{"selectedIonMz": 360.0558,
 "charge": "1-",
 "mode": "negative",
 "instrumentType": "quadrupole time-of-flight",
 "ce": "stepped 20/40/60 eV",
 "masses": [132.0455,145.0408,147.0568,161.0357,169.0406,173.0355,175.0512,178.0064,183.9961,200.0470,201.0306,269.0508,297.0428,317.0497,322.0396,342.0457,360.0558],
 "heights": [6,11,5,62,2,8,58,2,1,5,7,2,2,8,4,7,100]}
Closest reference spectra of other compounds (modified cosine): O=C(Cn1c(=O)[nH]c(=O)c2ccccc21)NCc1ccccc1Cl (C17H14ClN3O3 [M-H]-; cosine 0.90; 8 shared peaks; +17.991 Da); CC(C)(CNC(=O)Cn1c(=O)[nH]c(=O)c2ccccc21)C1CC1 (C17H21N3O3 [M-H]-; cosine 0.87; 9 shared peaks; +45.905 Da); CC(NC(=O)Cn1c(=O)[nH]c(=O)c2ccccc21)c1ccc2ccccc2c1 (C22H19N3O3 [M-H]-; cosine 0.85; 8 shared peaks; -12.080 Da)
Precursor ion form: [M-H]-
Give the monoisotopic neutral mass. 361.0629
Which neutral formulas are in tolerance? C17H13ClFN3O3 (+0.4 ppm), C8H15F4NO10 (-0.4 ppm), C15H9F2N5O4 (+2.3 ppm), C9H17ClF5N3O2S (-5.4 ppm), C11H18Cl2FN3O5 (+6.4 ppm); 121 CHNOPSFCl formulas within 10 ppm
Formula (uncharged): C17H13ClFN3O3
Peak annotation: 342.0457 C17H10ClFN3O2-; 201.0306 C10H5N2O3-; 175.0512 C9H7N2O2-; 173.0355 C9H5N2O2-; 161.0357 C8H5N2O2-; 147.0568 C8H7N2O-; 145.0408 C8H5N2O-; 132.0455 C8H6NO-
Inferred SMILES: O=C(Cn1c(=O)[nH]c(=O)c2ccccc21)NCc1ccc(Cl)cc1F
Compound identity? N-[(4-chloro-2-fluorophenyl)methyl]-2-(2,4-dioxo-1,2,3,4-tetrahydroquinazolin-1-yl)acetamide
